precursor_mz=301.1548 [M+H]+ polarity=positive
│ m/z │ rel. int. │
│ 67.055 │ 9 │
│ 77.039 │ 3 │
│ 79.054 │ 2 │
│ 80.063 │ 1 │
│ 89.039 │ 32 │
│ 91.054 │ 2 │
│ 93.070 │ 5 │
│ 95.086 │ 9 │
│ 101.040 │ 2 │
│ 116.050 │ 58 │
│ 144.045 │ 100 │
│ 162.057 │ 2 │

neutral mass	300.1474
candidate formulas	C17H20N2O3 (+0.4 ppm), C15H22F2N2S (+1.2 ppm), C10H26ClN4O2P (-2.2 ppm), C13H24F3O2P (+3.1 ppm); 32 CHNOPSFCl formulas within 10 ppm
formula	C17H20N2O3
fragments	144.045 C9H6NO+, 116.050 C8H6N+, 95.086 C7H11+, 93.070 C7H9+, 67.055 C5H7+
groups	amide, alcohol, benzene ring, pyridine
smiles	O=C(NCC1(O)CCCCC1)c1cc(=O)c2ccccc2[nH]1
name	N-[(1-hydroxycyclohexyl)methyl]-4-oxo-1,4-dihydroquinoline-2-carboxamide
instrument	Bruker timsTOF Pro 2
collision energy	60 eV
ccs	176.5
